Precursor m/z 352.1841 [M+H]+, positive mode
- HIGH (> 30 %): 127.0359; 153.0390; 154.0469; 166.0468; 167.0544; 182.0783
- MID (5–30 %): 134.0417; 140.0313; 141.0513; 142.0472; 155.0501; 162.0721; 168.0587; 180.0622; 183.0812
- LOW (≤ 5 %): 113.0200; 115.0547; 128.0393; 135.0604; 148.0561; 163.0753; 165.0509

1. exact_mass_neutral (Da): 351.1758
2. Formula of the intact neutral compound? C18H23F2N3O2
3. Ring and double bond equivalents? 8
4. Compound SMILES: CC(=O)NC1CCCN(C(=O)CN2CCCc3cc(F)c(F)cc32)C1
5. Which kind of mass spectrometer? Bruker timsTOF Pro 2
6. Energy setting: 60 eV
7. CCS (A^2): 178.7
